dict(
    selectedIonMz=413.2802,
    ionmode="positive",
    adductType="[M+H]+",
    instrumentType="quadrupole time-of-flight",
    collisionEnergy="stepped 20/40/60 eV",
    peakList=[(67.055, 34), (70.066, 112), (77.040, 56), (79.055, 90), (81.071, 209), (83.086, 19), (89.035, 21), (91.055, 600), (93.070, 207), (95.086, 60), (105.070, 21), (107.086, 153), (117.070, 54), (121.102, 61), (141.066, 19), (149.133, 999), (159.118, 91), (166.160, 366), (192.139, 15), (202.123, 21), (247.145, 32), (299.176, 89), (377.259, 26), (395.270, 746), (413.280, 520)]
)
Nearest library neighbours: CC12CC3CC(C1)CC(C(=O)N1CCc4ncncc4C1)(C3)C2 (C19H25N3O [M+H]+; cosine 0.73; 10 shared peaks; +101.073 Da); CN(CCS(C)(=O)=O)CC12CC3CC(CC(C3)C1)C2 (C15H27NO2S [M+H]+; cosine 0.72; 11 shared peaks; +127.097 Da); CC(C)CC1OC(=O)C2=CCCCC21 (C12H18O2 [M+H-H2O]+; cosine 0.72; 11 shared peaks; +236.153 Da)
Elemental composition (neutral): C25H36N2O3
Losses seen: H2O (water) to 395.270
Structure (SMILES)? C1(C2CC(C)CCC2O)CCCN1C(=O)C(=O)NC1CCCC(c2ccccc2)C1
